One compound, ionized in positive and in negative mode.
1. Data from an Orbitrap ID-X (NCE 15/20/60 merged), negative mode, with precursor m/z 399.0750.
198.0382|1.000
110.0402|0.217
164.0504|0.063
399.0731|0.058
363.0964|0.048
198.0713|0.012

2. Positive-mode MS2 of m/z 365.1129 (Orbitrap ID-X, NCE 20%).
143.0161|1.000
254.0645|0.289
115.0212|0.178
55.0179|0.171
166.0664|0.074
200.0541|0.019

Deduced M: 364.1056 from 399.0750 as [M+Cl]-; 364.1056 from 365.1129 as [M+H]+.
Q: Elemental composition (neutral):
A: C18H18F2N2O2S
Q: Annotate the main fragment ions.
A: from the [M+H]+ precursor, 254.0645 C12H13FNO2S+, 166.0664 C9H9FNO+, 143.0161 C6H7O2S+, 115.0212 C5H7OS+, 55.0179 C3H3O+
Q: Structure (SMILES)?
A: O=C(CCSCCC(=O)Nc1cccc(F)c1)Nc1cccc(F)c1
